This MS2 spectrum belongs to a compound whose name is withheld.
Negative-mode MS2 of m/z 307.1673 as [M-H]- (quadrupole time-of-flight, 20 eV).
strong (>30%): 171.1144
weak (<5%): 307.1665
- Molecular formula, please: C16H24N2O4
- Structure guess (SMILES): COCC1(CNC(=O)NCc2ccc(O)c(OC)c2)CCC1
